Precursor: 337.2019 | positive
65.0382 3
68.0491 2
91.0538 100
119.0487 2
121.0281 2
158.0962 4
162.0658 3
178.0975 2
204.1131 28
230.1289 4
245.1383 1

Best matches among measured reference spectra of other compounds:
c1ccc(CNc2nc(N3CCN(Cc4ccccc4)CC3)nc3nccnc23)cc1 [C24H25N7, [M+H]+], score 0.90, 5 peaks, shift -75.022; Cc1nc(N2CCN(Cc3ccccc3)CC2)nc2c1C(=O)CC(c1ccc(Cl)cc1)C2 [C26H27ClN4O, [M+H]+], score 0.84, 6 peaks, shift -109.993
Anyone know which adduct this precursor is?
[M+H]+
Possible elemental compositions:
C16H29FO6 (-0.6 ppm), C20H24N4O (-1.2 ppm), C17H33FOS2 (-3.2 ppm); 13 CHNOPSFCl formulas within 5 ppm
Which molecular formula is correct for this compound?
C20H24N4O
Hallmark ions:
91.0538 = benzyl/tropylium
What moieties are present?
ketone; tertiary amine; benzene ring; piperazine; pyrimidine
Compound:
2-(4-benzylpiperazin-1-yl)-7-methyl-7,8-dihydroquinazolin-5(6H)-one
SMILES:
c12nc(N3CCN(Cc4ccccc4)CC3)ncc1C(=O)CC(C)C2
Instrument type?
Orbitrap ID-X
Which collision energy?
60% (normalized)
